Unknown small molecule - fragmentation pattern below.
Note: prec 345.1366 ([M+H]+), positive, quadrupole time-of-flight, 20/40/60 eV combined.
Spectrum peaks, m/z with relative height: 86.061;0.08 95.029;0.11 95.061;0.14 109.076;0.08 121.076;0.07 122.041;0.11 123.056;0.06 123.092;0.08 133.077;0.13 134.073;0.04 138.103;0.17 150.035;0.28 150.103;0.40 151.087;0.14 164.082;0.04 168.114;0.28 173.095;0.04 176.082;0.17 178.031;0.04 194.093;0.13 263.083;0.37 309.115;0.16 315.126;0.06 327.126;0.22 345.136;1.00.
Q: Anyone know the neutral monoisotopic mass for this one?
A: 344.1285
Q: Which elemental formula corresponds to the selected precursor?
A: C17H18FN4O3+
Q: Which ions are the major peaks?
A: 327.126 C17H16FN4O2+, 309.115 C17H14FN4O+, 263.083 C13H12FN2O3+, 150.035 C8H5FNO+, 138.103 C7H12N3+
Q: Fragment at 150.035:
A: C8H5FNO+
Q: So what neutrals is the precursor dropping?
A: H2O (water) to 327.126, H4O2 (two waters) to 309.115
Q: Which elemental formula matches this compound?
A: C17H17FN4O3
Q: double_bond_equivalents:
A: 11
Q: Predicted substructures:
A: amide; benzene ring; pyrazole; aryl fluoride
Q: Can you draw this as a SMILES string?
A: Cn1nccc1C1OCCC1NC(=O)Cc1noc2ccc(F)cc12
